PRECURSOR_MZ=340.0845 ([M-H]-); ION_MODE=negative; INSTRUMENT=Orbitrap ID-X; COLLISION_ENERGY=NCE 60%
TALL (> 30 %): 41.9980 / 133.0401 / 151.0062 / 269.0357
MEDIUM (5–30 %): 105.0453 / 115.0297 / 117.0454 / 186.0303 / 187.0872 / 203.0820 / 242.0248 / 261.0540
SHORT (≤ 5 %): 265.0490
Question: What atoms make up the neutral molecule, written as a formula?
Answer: C18H16ClN3O2
Question: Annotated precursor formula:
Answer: C18H15ClN3O2-
Question: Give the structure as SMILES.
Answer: CC(C)C(=O)Nc1ccc(-c2nc(-c3ccc(Cl)cc3)no2)cc1
